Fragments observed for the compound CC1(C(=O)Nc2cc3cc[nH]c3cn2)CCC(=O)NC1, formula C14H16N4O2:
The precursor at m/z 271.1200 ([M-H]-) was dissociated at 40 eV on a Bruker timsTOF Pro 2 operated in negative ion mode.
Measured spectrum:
>30%: m/z 131.0484, 132.0564 [C7H6N3-], 158.0359 [C8H4N3O-], 200.0834 [C11H10N3O-], 271.1200 [C14H15N4O2-]
5-30%: m/z 126.0557 [C6H8NO2-], 130.0406 [C7H4N3-], 144.0568 [C8H6N3-], 186.0670 [C10H8N3O-], 188.0827 [C10H10N3O-], 242.0942 [C13H12N3O2-]
<5%: m/z 115.0300 [C7H3N2-], 117.0447 [C7H5N2-], 142.0410 [C8H4N3-], 170.0725 [C10H8N3-], 198.1027 [C12H12N3-]
CCS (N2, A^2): 166.2
